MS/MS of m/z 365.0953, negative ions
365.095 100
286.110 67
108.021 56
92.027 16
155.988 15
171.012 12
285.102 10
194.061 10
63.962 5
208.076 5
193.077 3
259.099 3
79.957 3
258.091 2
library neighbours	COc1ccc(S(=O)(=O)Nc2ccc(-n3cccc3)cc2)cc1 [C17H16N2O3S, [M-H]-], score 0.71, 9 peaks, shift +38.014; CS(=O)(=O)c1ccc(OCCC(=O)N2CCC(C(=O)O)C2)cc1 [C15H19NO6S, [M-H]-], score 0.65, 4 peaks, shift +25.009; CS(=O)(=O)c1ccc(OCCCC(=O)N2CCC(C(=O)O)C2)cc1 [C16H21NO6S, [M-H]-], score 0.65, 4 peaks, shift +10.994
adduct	[M-H]-
formula	C20H18N2O3S
fragments	171.012 C7H7O3S-; 155.988 C6H4O3S-; 92.027 C6H4O-
smiles	COc1ccc(S(=O)(=O)Nc2ccccc2C=Cc2ccncc2)cc1
instrument	Orbitrap ID-X, MSn scans merged into one pseudo-MS2
collision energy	NCE 20/40/45/60 merged
